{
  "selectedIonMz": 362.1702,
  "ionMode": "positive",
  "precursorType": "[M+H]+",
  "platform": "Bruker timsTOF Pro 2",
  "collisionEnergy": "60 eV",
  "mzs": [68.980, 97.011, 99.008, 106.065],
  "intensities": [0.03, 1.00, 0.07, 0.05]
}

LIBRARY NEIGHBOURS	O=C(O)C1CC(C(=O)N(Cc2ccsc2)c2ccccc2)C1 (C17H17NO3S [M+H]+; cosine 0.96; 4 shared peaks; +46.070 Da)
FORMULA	C19H24FN3OS
FRAGMENTS	106.065 C7H8N+, 97.011 C5H5S+
RDBE	9
GROUPS	amide; tertiary amine; pyridine; pyrrolidine; thiophene
SMILES	CN(CC1CC(F)CN1Cc1cccs1)C(=O)CCc1ccncc1
NAME	N-{[(2S,4S)-4-fluoro-1-[(thiophen-2-yl)methyl]pyrrolidin-2-yl]methyl}-N-methyl-3-(pyridin-4-yl)propanamide
